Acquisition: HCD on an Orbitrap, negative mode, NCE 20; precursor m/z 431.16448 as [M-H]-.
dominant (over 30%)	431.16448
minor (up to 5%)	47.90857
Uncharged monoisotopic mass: 432.1719. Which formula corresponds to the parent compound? C22H28N2O5S. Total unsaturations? 10.
